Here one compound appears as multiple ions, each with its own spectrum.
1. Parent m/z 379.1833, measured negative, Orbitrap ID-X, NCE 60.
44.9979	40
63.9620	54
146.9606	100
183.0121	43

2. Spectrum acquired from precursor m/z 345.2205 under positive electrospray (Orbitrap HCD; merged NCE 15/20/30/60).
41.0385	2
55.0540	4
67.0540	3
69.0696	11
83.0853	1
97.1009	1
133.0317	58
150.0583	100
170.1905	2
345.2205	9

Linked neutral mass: 344.2139 from 379.1833 as [M+Cl]-, 344.2132 from 345.2205 as [M+H]+
1. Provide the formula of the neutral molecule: C17H32N2O3S
2. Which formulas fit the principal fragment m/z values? from the [M+H]+ precursor, 150.0583 C5H12NO2S+, 133.0317 C5H9O2S+, 69.0696 C5H9+, 67.0540 C5H7+, 55.0540 C4H7+
3. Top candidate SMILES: CCCCC1CCC(CNC(=O)NCC2CCS(=O)(=O)C2)CC1
